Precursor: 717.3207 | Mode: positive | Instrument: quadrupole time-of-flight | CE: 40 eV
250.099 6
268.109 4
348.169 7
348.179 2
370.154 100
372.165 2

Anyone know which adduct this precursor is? [2M+Na]+. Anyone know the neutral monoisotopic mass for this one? 347.1645. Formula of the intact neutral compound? C18H22FN3O3. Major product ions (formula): 370.154 C18H22FN3NaO3+, 268.109 C12H15FN3O3+, 250.099 C12H13FN3O2+. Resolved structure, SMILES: O=C1NCCN1c1ccc(F)c(C(=O)N2CCOCC23CCCC3)c1.
